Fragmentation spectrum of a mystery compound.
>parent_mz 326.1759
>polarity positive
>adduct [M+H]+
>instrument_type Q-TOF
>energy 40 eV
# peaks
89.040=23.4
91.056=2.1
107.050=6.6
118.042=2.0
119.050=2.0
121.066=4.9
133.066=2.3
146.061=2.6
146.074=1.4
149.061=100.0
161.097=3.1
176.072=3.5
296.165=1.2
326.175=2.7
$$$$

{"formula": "C20H23NO3", "smiles": "COCc1ccc(C(=O)N2CCC(c3ccc(O)cc3)CC2)cc1"}
